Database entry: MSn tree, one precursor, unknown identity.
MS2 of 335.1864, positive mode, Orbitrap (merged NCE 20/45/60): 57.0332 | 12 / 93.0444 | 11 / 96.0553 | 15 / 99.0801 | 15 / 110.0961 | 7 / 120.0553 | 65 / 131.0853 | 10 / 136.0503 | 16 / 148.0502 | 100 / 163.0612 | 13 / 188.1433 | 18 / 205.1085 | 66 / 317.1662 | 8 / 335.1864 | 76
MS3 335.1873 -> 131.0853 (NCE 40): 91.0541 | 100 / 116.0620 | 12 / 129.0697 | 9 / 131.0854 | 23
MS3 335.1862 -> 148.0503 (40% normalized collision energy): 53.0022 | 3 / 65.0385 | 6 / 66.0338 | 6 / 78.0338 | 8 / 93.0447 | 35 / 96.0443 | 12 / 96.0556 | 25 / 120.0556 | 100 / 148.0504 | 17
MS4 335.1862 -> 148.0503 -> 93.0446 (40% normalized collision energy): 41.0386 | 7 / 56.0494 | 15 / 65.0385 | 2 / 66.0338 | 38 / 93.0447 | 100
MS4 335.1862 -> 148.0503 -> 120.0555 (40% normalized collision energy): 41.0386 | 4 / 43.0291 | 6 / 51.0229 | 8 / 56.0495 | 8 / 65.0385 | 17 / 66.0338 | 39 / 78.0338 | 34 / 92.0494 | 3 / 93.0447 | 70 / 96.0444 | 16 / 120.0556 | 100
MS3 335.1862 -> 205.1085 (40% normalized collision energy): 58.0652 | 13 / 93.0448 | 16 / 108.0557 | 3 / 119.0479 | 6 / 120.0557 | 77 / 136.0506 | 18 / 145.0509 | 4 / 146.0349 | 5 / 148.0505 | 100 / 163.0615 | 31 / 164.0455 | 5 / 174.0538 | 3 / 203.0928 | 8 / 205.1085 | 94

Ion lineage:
C20H23N4O+ -(C10H12N4O)-> C10H11+
C20H23N4O+ -(C13H17N)-> C7H6N3O+ -(C2HNO)-> C5H5N2+
C20H23N4O+ -(C13H17N)-> C7H6N3O+ -(CO)-> C6H6N3+
C20H23N4O+ -(C10H10)-> C10H13N4O+
Q: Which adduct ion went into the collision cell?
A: [M+H]+
Q: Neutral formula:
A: C20H22N4O
Q: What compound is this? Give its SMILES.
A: CCCN(C(=O)c1ccc2nncn2c1)C1CCc2ccccc2C1
